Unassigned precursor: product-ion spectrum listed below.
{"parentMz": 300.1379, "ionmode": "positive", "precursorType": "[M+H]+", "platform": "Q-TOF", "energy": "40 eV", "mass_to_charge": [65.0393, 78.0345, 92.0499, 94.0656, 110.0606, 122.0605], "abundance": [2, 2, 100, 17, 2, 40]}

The [M+H]+ assignment implies a neutral mass of 300.1379 - 1.0073 = 299.1306 Da.
Mass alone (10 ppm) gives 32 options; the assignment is C13H21N3O3S, error +0.9 ppm, RDBE 5.
Taking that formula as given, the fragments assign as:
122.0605 C7H8NO+, loss of C6H14N2O2S
94.0656 C6H8N+, loss of C7H14N2O3S
92.0499 C6H6N+, loss of C7H16N2O3S
ID: CCNS(=O)(=O)C1CCN(Cc2cccnc2OC)C1  FORMULA: C13H21N3O3S
